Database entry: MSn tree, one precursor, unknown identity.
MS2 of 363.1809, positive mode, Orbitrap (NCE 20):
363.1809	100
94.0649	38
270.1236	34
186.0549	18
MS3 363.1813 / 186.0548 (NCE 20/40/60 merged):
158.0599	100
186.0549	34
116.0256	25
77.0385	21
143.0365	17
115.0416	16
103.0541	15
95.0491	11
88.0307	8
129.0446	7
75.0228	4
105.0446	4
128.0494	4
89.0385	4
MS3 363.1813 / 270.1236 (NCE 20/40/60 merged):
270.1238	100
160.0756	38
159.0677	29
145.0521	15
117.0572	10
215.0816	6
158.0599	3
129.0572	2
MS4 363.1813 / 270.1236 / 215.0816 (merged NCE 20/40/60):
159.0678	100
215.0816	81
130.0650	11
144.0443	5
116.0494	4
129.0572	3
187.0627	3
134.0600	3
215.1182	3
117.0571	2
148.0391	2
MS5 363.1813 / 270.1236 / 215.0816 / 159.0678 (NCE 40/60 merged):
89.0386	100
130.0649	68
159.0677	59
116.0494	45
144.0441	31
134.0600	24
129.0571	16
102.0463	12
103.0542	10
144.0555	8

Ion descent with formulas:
C21H23N4O2+, minus C10H15N3 gives C11H8NO2+
C21H23N4O2+, minus C6H7N gives C15H16N3O2+, minus C3H5N gives C12H11N2O2+, minus C2H2NO gives C10H9NO+
Adduct: [M+H]+
Formula: C21H22N4O2
Smiles: COc1ccc2nccc(C(=O)N3CCN(Cc4cccnc4)CC3)c2c1
